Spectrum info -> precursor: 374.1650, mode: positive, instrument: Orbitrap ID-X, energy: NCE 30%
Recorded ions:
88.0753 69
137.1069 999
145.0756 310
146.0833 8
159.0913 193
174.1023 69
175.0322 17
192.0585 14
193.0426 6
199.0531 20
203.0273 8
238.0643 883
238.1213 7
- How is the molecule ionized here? [M+H]+
- Which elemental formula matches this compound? C18H23N5O2S
- Report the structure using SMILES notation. Cn1nc2c(c1S(=O)(=O)NCCc1nn(C)c3ccccc13)CCCC2
